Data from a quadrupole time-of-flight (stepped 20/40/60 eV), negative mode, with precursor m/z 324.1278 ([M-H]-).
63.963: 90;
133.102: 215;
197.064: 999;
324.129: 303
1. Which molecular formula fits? C16H23NO4S
2. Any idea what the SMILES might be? Cc1cc(C)c(C)c(S(=O)(=O)N2CCCCC2C(=O)O)c1C
